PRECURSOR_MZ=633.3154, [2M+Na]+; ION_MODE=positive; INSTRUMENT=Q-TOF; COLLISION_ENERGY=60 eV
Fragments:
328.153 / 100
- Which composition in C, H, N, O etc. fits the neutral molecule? C17H23NO4
- Degrees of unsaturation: 7
